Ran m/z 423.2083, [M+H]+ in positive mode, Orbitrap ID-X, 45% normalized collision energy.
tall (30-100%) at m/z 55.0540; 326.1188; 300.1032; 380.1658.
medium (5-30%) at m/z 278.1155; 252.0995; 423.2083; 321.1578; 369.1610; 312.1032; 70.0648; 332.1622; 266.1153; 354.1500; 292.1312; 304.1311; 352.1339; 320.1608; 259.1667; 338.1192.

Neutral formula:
C21H26N8S
Formula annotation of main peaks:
380.1658 C19H22N7S+, 326.1188 C15H16N7S+, 55.0540 C4H7+
What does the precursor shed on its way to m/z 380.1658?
C2H5N
From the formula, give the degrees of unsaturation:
13
What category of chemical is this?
Diazinanes / Piperazines
Connectivity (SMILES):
CSc1ccccc1Nc1nc(N2CCNCC2)nc2c(NCC3CC3)ncnc12
What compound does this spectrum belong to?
KHK-IN-1
